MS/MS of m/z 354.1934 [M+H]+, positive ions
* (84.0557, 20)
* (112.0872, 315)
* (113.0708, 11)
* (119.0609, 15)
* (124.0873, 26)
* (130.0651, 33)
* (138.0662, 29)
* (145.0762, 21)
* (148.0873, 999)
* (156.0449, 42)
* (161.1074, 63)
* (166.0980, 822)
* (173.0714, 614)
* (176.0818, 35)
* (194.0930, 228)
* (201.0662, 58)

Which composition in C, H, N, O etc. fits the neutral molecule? C19H23N5O2. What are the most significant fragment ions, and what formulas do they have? 173.0714 C10H9N2O+; 166.0980 C8H12N3O+; 148.0873 C8H10N3+. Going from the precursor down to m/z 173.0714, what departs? C9H15N3O. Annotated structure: CCc1cc(NC(=O)CCc2nc(-c3ccc(C(C)C)cc3)no2)[nH]n1. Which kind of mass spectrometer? Bruker timsTOF Pro 2. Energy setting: 40 eV. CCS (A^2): 192.7.
